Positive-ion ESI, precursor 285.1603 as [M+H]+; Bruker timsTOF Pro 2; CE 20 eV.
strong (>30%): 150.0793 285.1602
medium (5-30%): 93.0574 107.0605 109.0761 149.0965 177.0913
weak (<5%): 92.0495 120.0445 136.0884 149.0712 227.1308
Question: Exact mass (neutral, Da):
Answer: 284.1525
Question: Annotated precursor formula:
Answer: C17H21N2O2+
Question: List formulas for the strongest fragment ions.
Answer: 177.0913 C11H13O2+, 150.0793 C8H10N2O+, 107.0605 C6H7N2+
Question: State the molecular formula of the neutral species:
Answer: C17H20N2O2
Question: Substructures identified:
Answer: amide, benzene ring, pyridine
Question: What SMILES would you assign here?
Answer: Cc1cc(C)c(OCC(=O)NCc2cccnc2)c(C)c1
